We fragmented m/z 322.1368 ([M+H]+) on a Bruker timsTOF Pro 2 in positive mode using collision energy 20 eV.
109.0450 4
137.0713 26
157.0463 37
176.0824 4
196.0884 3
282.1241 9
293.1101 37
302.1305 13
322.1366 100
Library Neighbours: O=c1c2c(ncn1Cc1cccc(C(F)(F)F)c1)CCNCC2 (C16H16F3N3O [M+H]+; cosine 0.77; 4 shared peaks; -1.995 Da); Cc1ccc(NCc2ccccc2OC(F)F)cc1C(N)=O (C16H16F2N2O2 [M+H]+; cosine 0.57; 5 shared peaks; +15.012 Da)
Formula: C16H17F2N3O2
Rdbe: 9
Smiles: O=c1c2c(ncn1Cc1ccccc1OC(F)F)CCNCC2
Name: 3-{[2-(difluoromethoxy)phenyl]methyl}-3H,4H,5H,6H,7H,8H,9H-pyrimido[4,5-d]azepin-4-one
